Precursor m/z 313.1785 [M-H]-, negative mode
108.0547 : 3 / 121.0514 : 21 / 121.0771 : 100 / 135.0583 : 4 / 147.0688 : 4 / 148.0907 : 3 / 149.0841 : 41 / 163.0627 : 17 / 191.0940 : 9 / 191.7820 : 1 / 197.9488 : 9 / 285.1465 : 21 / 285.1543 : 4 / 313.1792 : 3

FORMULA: C16H22N6O
FRAGMENTS: 285.1465 C14H17N6O-, 191.0940 C9H11N4O-, 163.0627 C7H7N4O-, 149.0841 C7H9N4-, 147.0688 C7H7N4-, 135.0583 C7H7N2O-, 121.0771 C7H9N2-, 121.0514 C5H5N4-
NEUTRAL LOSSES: C2H4 (ethylene) to 285.1465
RDBE: 9
SMILES: Cn1nc(C2CC2)cc1C(=O)NCc1nnc(C2CCC2)n1C
INSTRUMENT: Bruker timsTOF Pro 2
COLLISION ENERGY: 40 eV
CCS: 188.0
